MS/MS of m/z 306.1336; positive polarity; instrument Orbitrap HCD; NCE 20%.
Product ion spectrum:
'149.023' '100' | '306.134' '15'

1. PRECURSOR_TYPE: [M+H]+
2. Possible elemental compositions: C16H19NO5 (0.0 ppm), C13H20FNO6 (-3.7 ppm), C17H15N5O (-4.4 ppm); 16 CHNOPSFCl formulas within 5 ppm
3. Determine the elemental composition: C16H19NO5
4. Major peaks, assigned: 149.023 C8H5O3+
5. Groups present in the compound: ester, amide, benzene ring, piperidine
6. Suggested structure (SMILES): CCOC(=O)C1CCN(C(=O)c2ccc3c(c2)OCO3)CC1
